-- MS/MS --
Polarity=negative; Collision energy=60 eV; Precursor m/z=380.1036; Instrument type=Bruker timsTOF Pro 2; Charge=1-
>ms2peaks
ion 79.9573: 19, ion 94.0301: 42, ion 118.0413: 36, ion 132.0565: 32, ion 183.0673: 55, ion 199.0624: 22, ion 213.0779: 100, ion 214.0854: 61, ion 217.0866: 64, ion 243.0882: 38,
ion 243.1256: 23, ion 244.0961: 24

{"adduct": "[M-H]-", "candidate_formulas": "C15H19N5O5S (+0.5 ppm), C15H17ClFN7O2 (-2.0 ppm), C13H21FN3O7P (+2.0 ppm), C14H24Cl2F3NO3 (+6.1 ppm); 134 CHNOPSFCl formulas within 10 ppm", "formula": "C15H19N5O5S", "fragments": "132.0565 C7H6N3-; 118.0413 C6H4N3-; 79.9573 O3S-", "name": "1,3-dimethyl-N-[2-(morpholin-4-yl)pyridin-3-yl]-2,4-dioxo-1,2,3,4-tetrahydropyrimidine-5-sulfonamide", "smiles": "Cn1cc(S(=O)(=O)Nc2cccnc2N2CCOCC2)c(=O)n(C)c1=O"}
